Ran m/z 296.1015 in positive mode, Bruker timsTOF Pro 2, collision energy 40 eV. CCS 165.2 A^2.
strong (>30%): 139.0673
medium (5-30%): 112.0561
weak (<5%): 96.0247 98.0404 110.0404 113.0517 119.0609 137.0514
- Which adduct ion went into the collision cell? [M+H]+
- Formula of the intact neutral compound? C14H12F3N3O
- Any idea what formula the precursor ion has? C14H13F3N3O+
- Top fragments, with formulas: 119.0609 C7H7N2+, 112.0561 C6H7FN+, 96.0247 C5H3FN+
- What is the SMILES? CN(CC(=O)Nc1cc(F)cc(F)c1)c1ncccc1F
